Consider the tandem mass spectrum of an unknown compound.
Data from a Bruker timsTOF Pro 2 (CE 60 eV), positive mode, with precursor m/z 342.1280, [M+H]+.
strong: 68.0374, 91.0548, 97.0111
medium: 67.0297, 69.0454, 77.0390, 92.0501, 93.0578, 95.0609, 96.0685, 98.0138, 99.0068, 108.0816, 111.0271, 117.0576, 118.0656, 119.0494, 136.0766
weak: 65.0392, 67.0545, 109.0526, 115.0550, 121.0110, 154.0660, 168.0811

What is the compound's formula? C18H19N3O2S. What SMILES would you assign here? O=C(CCc1ccsc1)Nc1cccc(OCCn2ccnc2)c1.
